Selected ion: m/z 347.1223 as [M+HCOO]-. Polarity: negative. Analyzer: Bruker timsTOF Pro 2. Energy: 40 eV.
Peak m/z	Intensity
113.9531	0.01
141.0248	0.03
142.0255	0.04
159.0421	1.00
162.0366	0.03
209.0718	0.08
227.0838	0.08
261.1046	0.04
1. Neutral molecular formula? C14H17F3N2O2
2. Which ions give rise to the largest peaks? 261.1046 C14H14FN2O2-, 159.0421 C8H6F3-
3. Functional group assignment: amide; methoxy; secondary amine; benzene ring; pyrrolidine; trifluoromethyl
4. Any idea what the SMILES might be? COC1CNCC1NC(=O)Cc1ccccc1C(F)(F)F
